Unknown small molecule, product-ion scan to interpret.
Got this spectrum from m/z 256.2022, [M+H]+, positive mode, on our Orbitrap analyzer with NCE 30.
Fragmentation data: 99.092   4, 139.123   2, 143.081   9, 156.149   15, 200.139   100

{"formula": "C13H25N3O2", "groups": "secondary amine, tertiary amine, carbamate, piperazine", "smiles": "CC(C)(C)OC(=O)N1CCN(CC2CNC2)CC1"}
